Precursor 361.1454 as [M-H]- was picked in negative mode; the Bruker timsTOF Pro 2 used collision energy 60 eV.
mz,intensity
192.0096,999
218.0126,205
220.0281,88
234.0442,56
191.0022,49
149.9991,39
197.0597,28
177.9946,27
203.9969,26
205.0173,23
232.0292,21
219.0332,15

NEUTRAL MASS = 362.1510
PRECURSOR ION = C18H22ClN4O2-
FRAGMENTS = 234.0442 C11H9ClN3O-; 220.0281 C10H7ClN3O-; 218.0126 C10H5ClN3O-; 191.0022 C9H4ClN2O-; 149.9991 C7H3ClN2-
FORMULA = C18H23ClN4O2
GROUPS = amide, tertiary amine, benzene ring, piperazine, pyrimidine, aryl chloride
NAME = 6-chloro-2-{[4-(2,2-dimethylpropanoyl)piperazin-1-yl]methyl}-3,4-dihydroquinazolin-4-one
SMILES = CC(C)(C)C(=O)N1CCN(Cc2nc3ccc(Cl)cc3c(=O)[nH]2)CC1
